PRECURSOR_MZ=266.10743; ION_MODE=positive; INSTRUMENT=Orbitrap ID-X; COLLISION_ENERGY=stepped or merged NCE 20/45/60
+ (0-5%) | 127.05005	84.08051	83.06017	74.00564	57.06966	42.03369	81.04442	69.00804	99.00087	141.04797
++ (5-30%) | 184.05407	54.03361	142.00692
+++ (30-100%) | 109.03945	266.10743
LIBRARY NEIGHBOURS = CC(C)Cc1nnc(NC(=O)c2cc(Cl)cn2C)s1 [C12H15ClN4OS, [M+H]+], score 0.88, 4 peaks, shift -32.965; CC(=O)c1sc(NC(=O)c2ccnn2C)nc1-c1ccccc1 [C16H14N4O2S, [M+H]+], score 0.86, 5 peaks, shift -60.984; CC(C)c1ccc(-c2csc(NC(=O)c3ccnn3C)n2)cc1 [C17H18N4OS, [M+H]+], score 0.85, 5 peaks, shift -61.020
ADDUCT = [M+H]+
FORMULA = C11H15N5OS
DIAGNOSTIC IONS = 57.06966 = butyl cation
RDBE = 7
SMILES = CC(C)Cc1nnc(NC(=O)c2ccnn2C)s1
NAME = 1-methyl-N-[5-(2-methylpropyl)-1,3,4-thiadiazol-2-yl]-1H-pyrazole-5-carboxamide
